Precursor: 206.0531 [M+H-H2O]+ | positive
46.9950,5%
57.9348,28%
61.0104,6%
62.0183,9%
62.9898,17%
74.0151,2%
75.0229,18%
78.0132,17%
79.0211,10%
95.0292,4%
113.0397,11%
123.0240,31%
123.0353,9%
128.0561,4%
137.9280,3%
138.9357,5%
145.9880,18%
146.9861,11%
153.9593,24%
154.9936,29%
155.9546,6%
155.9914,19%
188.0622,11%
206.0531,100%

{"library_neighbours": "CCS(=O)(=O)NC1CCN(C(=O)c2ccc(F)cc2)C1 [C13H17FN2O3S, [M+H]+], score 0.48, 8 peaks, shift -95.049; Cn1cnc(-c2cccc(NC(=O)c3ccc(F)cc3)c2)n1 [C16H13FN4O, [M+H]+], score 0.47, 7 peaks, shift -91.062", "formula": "C10H7F2N3O", "precursor_ion": "C10H6F2N3+", "smiles": "O=C(Nc1ccn[nH]1)c1c(F)cccc1F", "name": "CRAC intermediate 1", "instrument": "Orbitrap ID-X, MSn scans merged into one pseudo-MS2", "collision_energy": "stepped or merged NCE 20/40/45/60"}
